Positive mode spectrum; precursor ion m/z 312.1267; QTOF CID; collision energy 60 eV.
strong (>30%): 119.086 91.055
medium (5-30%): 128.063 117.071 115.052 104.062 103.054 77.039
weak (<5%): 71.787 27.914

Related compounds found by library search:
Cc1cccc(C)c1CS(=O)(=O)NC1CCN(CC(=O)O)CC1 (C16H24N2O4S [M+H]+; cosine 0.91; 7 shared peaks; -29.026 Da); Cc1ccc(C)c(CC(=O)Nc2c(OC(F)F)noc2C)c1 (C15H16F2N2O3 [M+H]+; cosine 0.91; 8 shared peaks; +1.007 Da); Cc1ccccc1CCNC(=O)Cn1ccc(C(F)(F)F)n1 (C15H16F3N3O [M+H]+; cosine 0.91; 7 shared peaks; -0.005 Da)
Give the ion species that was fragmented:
[M+H]+
What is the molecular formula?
C15H21NO4S
Which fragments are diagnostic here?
91.055 = benzyl/tropylium; 77.039 = phenyl
What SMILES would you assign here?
Cc1ccc(C)c(COC(=O)CN2CCS(=O)(=O)CC2)c1
Common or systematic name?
(2,5-dimethylphenyl)methyl 2-(1,1-dioxo-1lambda6-thiomorpholin-4-yl)acetate
